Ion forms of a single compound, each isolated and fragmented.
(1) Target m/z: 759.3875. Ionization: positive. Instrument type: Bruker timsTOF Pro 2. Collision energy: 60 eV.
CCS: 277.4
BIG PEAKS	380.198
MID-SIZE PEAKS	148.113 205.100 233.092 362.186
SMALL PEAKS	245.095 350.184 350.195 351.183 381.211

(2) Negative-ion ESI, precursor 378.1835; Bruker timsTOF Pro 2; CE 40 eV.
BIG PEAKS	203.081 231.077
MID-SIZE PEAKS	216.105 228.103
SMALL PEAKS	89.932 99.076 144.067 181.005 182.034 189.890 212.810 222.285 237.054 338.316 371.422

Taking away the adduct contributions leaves 379.1901 from 759.3875 as [2M+H]+; 379.1908 from 378.1835 as [M-H]-.
What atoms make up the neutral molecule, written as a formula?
C22H25N3O3
Which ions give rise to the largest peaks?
from the [2M+H]+ precursor, 380.198 C22H26N3O3+; 362.186 C22H24N3O2+; 233.092 C12H13N2O3+; 148.113 C10H14N+
In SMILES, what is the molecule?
Cc1cc(C)c(N2CC(C(=O)Nc3cnc4c(c3)COCC4)CC2=O)c(C)c1
